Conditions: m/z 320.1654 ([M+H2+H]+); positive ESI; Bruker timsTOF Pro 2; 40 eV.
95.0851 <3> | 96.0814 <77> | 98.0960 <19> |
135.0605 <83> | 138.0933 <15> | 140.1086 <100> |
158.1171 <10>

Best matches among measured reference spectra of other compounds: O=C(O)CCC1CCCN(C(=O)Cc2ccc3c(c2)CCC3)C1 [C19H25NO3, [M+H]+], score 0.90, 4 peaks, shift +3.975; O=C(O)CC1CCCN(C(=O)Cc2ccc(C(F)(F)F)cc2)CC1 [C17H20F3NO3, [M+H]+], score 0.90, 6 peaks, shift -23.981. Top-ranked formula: C13H23N3O4S. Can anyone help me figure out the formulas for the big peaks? 140.1086 C8H14NO+, 98.0960 C6H12N+, 96.0814 C6H10N+. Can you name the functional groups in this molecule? methoxy, sulfonamide. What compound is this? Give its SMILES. COCCC1CCCCN(S(=O)(=O)c2c(N)noc2C)C1.
